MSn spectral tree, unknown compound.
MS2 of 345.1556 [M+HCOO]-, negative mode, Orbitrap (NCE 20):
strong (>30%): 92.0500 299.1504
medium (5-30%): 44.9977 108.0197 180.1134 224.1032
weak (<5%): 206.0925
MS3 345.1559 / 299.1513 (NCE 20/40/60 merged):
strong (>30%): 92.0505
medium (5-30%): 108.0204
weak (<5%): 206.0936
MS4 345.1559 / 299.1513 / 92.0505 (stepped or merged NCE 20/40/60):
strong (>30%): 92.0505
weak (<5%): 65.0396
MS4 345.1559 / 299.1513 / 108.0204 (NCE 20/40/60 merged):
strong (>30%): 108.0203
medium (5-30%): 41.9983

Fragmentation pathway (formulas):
C17H21N4O4-, minus CH2O2 gives C16H19N4O2-, minus C10H13N3O2 gives C6H6N-
C17H21N4O4-, minus CH2O2 gives C16H19N4O2-, minus C12H17NO gives C4H2N3O-
1. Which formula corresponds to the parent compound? C16H20N4O2
2. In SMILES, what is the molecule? O=C(Nc1ccccc1)Nc1cnn(CC2CCOCC2)c1
